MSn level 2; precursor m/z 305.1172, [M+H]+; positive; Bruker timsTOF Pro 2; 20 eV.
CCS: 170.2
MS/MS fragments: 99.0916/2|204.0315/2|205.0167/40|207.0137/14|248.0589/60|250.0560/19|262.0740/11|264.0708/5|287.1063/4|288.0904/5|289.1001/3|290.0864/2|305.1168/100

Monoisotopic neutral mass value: 304.1091
Formulas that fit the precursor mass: C15H17ClN4O (+2.7 ppm), C10H17ClF4N4 (+7.0 ppm), C11H21N4O2PS (-7.8 ppm); 51 CHNOPSFCl formulas within 10 ppm
Chemical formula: C15H17ClN4O
Ring/double-bond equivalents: 9
Substructures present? amide; secondary amine; benzene ring; piperazine; pyrazole; aryl chloride
Output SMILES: CC1CNCCN1C(=O)c1ccn(-c2ccccc2Cl)n1
